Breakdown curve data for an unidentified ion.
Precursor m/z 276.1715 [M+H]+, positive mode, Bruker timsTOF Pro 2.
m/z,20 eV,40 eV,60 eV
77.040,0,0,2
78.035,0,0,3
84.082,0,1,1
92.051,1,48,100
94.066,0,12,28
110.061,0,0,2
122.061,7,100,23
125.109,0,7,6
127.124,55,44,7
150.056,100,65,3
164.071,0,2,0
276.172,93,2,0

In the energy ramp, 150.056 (C8H8NO2+) starts as the base peak and 92.051 (C6H6N+) ends as it.
{"fragments": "150.056 C8H8NO2+, 127.124 C7H15N2+, 122.061 C7H8NO+, 94.066 C6H8N+, 92.051 C6H6N+", "formula": "C15H21N3O2", "smiles": "Cc1cccn(CC(=O)N2CC3CN(C)CC3C2)c1=O"}
